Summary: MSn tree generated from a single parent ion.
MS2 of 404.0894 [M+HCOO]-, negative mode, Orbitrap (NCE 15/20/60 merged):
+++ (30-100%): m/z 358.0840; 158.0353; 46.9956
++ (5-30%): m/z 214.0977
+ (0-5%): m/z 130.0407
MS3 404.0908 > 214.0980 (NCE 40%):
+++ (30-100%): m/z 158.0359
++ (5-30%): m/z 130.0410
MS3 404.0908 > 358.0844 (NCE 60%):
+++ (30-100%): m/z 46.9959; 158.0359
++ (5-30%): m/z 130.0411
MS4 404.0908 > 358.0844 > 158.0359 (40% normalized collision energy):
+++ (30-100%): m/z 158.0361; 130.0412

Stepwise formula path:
C16H17F3N3O4S- -(C4H5F3O3S)-> C12H12N3O-
C16H17F3N3O4S- -(CH2O2)-> C15H15F3N3O2S- -(C7H11F3OS)-> C8H4N3O-
formula: C15H16F3N3O2S
smiles: CSCC(C)(C)C(=O)Nc1ccc(-c2noc(C(F)(F)F)n2)cc1
